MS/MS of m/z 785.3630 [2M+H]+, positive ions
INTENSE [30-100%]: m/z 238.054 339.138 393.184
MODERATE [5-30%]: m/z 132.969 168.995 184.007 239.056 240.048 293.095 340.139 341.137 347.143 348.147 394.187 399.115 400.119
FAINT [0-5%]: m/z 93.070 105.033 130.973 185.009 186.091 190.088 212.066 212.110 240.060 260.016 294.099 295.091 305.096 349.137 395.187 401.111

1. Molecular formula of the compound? C20H28N2O4S
2. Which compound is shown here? N-(cyclopropylmethyl)-3-{2-ethoxy-6-azaspiro[3.4]octane-6-carbonyl}benzene-1-sulfonamide
3. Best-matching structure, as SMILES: CCOC1CC2(CCN(C(=O)c3cccc(S(=O)(=O)NCC4CC4)c3)C2)C1
4. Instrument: Bruker timsTOF Pro 2
5. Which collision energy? 60 eV
6. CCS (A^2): 277.4
